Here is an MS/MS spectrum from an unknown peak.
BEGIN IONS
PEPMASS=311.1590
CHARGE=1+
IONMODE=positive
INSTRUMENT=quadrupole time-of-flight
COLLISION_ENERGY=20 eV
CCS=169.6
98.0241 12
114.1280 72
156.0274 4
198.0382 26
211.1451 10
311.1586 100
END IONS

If [M+H]+ is correct, the neutral compound is 311.1590 - 1.0073 = 310.1517 Da.
Mass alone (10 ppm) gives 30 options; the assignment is C13H21F3N2O3, error +4.2 ppm, RDBE 3.
Peak-by-peak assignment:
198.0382 C6H7F3NO3+, loss of C7H15N
156.0274 C4H5F3NO2+, loss of C9H17NO
114.1280 C7H16N+, loss of C6H6F3NO3
98.0241 C4H4NO2+, loss of C9H18F3NO
Proposed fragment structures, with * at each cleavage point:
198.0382 *C(=O)CCNC(=O)OCC(F)(F)F
156.0274 *CNC(=O)OCC(F)(F)F
114.1280 *N1C(C)CCCC1C
98.0241 *C(=O)CCNC(*)=O
Match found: C13H21F3N2O3 / CC1CCCC(C)N1C(=O)CCNC(=O)OCC(F)(F)F
Because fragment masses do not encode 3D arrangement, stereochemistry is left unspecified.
